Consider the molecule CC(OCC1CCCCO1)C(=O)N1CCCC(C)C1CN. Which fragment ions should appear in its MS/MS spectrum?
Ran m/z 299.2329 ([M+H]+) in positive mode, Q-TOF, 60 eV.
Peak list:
**over 30%** 67.0542, 79.0542, 81.0699, 95.0859, 98.0968, 112.1121
**5 to 30%** 70.0651, 77.0387, 83.0850, 84.0805, 93.0702, 96.0812, 99.0814, 110.0962, 139.1241, 140.1074
CCS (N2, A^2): 176.9
